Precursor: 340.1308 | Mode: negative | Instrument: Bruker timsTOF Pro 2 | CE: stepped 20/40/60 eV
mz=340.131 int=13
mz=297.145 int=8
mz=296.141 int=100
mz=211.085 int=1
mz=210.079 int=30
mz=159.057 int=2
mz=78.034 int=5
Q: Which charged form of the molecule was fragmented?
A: [M-H]-
Q: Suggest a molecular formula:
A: C18H19N3O4
Q: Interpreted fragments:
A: 296.141 C17H18N3O2-; 78.034 C5H4N-
Q: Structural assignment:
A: O=C(Nc1ccc(CN2CCOCC2)cc1)c1ccc(C(=O)O)nc1
